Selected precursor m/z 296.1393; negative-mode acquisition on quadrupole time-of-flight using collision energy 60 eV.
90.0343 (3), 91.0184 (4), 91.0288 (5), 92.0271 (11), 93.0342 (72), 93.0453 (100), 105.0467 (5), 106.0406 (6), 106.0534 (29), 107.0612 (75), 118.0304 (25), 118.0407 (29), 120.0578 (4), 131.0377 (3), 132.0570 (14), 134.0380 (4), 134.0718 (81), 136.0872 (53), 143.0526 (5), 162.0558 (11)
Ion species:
[M-H]-
Formula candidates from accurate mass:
C17H19N3O2 (-3.9 ppm), C10H19N9S (-6.2 ppm), C14H20FN3O3 (-7.7 ppm); 21 CHNOPSFCl formulas within 10 ppm
Which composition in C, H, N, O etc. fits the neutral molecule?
C17H19N3O2
Annotated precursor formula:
C17H18N3O2-
Note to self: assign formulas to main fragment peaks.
136.0872 C7H10N3-, 134.0718 C7H8N3-, 118.0407 C6H4N3-, 118.0304 C7H4NO-, 107.0612 C6H7N2-, 106.0534 C6H6N2-, 93.0453 C5H5N2-, 93.0342 C6H5O-
Functional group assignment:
amide; benzene ring; pyrrolidine; imidazole
Structure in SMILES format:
C1(c2ncc[nH]2)CCN(C(=O)c2ccccc2OCC=C)C1
What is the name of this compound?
2-{1-[2-(prop-2-en-1-yloxy)benzoyl]pyrrolidin-3-yl}-1H-imidazole
